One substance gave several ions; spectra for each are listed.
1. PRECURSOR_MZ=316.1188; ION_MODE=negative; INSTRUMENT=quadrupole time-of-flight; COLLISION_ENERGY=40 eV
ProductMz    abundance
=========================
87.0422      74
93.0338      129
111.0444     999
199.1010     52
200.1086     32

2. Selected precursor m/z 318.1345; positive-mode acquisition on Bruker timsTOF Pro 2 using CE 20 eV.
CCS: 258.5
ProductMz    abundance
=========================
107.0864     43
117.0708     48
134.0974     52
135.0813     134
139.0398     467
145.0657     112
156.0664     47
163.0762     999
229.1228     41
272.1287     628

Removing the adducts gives 317.1261 from 316.1188 as [M-H]-; 317.1272 from 318.1345 as [M+H]+.
Candidate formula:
C17H19NO5
Which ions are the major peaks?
from the [M-H]- precursor, 200.1086 C13H14NO-, 199.1010 C13H13NO-, 111.0444 C6H7O2-, 93.0338 C6H5O-
Propose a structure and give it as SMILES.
COCc1ccc(C(=O)NC(C(=O)O)c2cccc(C)c2C)o1
Assigned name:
2-(2,3-dimethylphenyl)-2-{[5-(methoxymethyl)furan-2-yl]formamido}acetic acid
